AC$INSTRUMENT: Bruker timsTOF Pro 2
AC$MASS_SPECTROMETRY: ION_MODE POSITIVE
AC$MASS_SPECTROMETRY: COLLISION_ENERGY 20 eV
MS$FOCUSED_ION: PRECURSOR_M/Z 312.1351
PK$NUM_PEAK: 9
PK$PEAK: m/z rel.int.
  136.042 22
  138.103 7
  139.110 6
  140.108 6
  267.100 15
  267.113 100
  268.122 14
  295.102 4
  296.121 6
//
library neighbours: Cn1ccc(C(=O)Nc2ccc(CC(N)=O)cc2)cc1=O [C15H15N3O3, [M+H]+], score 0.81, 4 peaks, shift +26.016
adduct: [M+H]+
neutral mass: 311.1270
candidate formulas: C17H17N3O3 (+2.7 ppm), C15H19F2N3S (+3.4 ppm), C12H23FNO5P (-6.3 ppm), C10H22FN5OS2 (+9.1 ppm), C7H18ClF4N7 (+9.6 ppm); 36 CHNOPSFCl formulas within 10 ppm
formula: C17H17N3O3
fragments: 296.121 C17H16N2O3+, 268.122 C16H16N2O2+, 136.042 C7H6NO2+
smiles: Cc1cc(C(=O)N2Cc3ccccc3CC2C(N)=O)cc(=O)[nH]1
name: (3S)-2-(2-hydroxy-6-methylpyridine-4-carbonyl)-1,2,3,4-tetrahydroisoquinoline-3-carboxamide
